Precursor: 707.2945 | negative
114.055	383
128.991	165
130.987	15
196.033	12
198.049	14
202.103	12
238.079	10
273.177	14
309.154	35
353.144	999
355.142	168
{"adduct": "[2M-H]-", "formula": "C18H24ClFN2O2", "fragments": "309.154 C17H23ClFN2-, 128.991 C6H3ClF-, 114.055 C5H8NO2-", "name": "2-{[2-(4-chloro-3-fluorophenyl)-1-(propan-2-yl)pyrrolidin-3-yl]amino}-2-cyclopropylacetic acid", "smiles": "CC(C)N1CCC(NC(C(=O)O)C2CC2)C1c1ccc(Cl)c(F)c1", "instrument": "Bruker timsTOF Pro 2", "collision_energy": "60 eV", "ccs": "262.1"}
